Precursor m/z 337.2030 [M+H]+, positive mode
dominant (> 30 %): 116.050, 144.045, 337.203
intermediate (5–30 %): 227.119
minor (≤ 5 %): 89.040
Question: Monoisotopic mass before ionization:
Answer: 336.1950
Question: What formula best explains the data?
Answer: C20H24N4O
Question: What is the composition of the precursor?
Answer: C20H25N4O+
Question: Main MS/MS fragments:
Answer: 227.119 C14H15N2O+, 144.045 C9H6NO+, 116.050 C8H6N+
Question: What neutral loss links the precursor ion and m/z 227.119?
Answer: C6H10N2
Question: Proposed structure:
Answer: CC(C)c1nccn1C1CCCN(C(=O)c2ccc3cc[nH]c3c2)C1
Question: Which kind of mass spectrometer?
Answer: Bruker timsTOF Pro 2
Question: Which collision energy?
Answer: 20/40/60 eV combined
Question: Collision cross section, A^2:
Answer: 187.1
